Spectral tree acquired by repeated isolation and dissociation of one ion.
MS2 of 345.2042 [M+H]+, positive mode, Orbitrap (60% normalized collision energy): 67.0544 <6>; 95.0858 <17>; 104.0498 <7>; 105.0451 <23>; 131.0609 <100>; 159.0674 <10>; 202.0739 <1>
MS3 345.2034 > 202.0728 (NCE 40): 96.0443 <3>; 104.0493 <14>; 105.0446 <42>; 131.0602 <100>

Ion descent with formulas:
C17H25N6O2+ -(C8H17NO)-> C9H8N5O+
- Chemical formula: C17H24N6O2
- Which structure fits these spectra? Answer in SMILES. COCCC1(NC(=O)NCc2nc(-c3ccccn3)n[nH]2)CCCC1
